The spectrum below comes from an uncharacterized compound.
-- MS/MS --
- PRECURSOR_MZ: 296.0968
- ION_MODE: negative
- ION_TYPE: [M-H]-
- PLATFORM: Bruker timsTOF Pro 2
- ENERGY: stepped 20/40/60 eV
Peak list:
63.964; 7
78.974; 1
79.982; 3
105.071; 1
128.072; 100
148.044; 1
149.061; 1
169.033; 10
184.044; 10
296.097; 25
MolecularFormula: C14H19NO4S
Structural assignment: Cc1ccccc1CS(=O)(=O)NC1(C(=O)O)CCCC1
